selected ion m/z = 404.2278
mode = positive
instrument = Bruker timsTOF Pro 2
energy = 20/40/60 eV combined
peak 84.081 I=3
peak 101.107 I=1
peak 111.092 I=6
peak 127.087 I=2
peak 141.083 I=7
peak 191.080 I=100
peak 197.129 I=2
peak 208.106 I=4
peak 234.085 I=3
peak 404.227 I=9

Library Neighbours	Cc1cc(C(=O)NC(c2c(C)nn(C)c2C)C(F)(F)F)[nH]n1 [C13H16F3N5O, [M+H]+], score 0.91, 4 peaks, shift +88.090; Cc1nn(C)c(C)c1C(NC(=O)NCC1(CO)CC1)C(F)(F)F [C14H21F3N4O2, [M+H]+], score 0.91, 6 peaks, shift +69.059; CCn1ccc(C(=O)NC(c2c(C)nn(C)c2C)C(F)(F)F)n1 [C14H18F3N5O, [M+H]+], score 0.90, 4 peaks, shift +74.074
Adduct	[M+H]+
Neutral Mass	403.2195
Formula	C18H28F3N5O2
Diagnostic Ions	84.081 = tetrahydropyridinium (piperidine type)
Groups	amide, urea, piperidine, pyrazole, trifluoromethyl
Smiles	Cc1nn(C)c(C)c1C(NC(=O)NC1CCN(C(=O)C(C)C)CC1)C(F)(F)F
